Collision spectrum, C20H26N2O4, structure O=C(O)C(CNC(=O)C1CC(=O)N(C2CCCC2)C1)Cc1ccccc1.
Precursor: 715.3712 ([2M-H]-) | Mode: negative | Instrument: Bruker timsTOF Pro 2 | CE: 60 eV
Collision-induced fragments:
98.0256 21
178.0876 13
195.1141 100
357.1831 98
